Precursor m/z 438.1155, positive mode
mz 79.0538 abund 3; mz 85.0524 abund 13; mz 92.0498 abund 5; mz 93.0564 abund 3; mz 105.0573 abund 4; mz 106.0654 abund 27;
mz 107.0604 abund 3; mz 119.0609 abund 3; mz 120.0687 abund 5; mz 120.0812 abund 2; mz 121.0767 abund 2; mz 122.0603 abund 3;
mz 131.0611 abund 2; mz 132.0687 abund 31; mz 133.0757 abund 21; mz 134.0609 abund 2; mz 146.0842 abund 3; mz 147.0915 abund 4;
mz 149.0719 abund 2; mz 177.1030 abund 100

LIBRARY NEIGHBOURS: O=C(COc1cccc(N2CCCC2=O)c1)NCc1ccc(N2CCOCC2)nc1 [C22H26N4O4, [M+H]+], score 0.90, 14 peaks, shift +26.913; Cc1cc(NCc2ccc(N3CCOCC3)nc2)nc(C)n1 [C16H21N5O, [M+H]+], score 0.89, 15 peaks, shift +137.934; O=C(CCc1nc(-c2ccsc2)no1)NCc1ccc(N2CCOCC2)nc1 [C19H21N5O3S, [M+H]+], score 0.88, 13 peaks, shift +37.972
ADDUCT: [M+H]+
NEUTRAL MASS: 437.1077
FORMULA: C22H20ClN5OS
RDBE: 15
SMILES: Clc1ccc(-c2csc3ncnc(NCc4ccc(N5CCOCC5)nc4)c23)cc1
INSTRUMENT: Bruker timsTOF Pro 2
COLLISION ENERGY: 60 eV
CCS: 211.5
